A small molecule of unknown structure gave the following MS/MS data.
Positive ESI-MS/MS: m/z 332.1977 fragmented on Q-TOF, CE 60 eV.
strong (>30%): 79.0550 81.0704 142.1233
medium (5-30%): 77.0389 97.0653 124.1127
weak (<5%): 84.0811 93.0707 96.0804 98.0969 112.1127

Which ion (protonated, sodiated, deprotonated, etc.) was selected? [M+H]+
What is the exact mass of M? 331.1896
Base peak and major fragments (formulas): 142.1233 C8H16NO+; 81.0704 C6H9+; 79.0550 C6H7+
Which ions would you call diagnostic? 77.0389 = phenyl
Formula: C18H25N3O3
Double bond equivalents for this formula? 8
Translate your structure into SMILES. COc1cc(-c2noc(CN3CCCCC(CO)C3)n2)ccc1C
Give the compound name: (1-{[3-(3-methoxy-4-methylphenyl)-1,2,4-oxadiazol-5-yl]methyl}azepan-3-yl)methanol
